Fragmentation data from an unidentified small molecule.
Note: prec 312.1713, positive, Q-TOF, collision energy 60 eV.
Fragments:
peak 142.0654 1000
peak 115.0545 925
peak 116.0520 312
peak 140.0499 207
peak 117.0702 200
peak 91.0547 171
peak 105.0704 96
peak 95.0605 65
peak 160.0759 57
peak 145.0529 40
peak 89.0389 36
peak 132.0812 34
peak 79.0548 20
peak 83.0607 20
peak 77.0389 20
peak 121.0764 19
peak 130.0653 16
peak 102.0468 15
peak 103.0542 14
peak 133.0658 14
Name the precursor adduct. [M+H]+. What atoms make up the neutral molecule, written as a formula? C18H21N3O2. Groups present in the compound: amide, benzene ring, pyrazole. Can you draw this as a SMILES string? Cn1cc(C2OCCC2C(=O)N2CCc3ccccc3C2)cn1.
